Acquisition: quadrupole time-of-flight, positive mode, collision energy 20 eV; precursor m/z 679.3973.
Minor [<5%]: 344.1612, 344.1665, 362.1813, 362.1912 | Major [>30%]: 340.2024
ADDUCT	[2M+H]+
FORMULA	C20H25N3O2
FRAGMENTS	340.2024 C20H26N3O2+
